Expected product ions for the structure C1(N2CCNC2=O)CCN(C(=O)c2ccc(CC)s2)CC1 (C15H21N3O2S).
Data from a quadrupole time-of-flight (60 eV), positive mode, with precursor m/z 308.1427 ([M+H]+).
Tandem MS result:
139.022 (999, C7H7OS+), 96.003 (458, C5H4S+), 123.998 (435), 77.039 (176, C6H5+), 111.027 (132, C6H7S+), 78.047 (74, C6H6+), 67.055 (70, C5H7+), 94.995 (35, C5H3S+), 69.988 (33), 125.072 (27, C6H9N2O+)
CCS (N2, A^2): 169.1
